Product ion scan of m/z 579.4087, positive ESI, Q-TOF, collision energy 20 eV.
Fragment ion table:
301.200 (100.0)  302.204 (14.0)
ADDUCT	[2M+Na]+
FORMULA	C15H26N4O
PRECURSOR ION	C30H52N8NaO2+
FRAGMENTS	301.200 C15H26N4NaO+
